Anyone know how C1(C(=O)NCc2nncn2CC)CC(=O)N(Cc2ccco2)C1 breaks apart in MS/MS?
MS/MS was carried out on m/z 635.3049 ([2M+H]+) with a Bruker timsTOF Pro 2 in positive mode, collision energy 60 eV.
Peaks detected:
strong [above 30% of base peak]: m/z 81.034,250.131,318.156
medium [5-30%]: m/z 110.072,127.098,153.078,209.104,221.104,238.130,300.146
weak [below 5%]: m/z 98.072,193.073,207.089,248.114
